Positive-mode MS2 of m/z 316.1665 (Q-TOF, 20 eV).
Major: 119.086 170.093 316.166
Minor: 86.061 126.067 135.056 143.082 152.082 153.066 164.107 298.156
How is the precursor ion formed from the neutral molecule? [M+H]+. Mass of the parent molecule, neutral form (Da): 315.1583. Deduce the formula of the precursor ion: C17H22N3O3+. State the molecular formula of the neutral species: C17H21N3O3. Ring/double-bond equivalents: 9. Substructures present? amide, benzene ring, pyrazole. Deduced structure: Cc1ccc(C)c(CC(=O)NC2COCC2Oc2cn[nH]c2)c1.
